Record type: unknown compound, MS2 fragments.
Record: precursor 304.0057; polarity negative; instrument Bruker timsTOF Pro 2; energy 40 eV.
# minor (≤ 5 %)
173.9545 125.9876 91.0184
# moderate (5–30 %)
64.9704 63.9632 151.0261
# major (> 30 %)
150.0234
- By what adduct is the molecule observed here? [M-H]-
- Chemical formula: C11H12ClNO5S
- Write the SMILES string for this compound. O=C(O)c1ccc(Cl)c(S(=O)(=O)N2CCOCC2)c1
